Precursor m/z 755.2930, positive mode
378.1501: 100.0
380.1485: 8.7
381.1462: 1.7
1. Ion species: [2M+H]+
2. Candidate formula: C19H19N7S
3. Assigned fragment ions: 378.1501 C19H20N7S+
4. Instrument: Bruker timsTOF Pro 2
5. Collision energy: 20/40/60 eV combined
6. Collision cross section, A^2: 278.9
